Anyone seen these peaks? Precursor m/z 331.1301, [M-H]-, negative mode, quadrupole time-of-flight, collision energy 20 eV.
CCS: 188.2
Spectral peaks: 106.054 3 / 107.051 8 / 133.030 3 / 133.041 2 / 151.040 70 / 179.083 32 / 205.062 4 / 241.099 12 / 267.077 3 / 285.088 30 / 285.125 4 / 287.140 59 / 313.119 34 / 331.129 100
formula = C17H20N2O5
smiles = c1cc(NC(=O)OCC)ccc1NC(=O)C1CC=CCC1C(=O)O
